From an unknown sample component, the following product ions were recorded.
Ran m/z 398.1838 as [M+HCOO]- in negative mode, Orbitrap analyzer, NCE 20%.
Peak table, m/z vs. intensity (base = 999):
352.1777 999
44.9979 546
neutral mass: 353.1852
precursor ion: C20H24N5O4-
fragments: 352.1777 C19H22N5O2-
neutral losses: CH2O2 (formic acid from the adduct) to 352.1777
formula: C19H23N5O2
rdbe: 11
groups: amide; lactam; pyridine; imidazole
smiles: O=C(NC1CCN(C2CCCCC2)C1=O)c1ccnc(-c2ncc[nH]2)c1
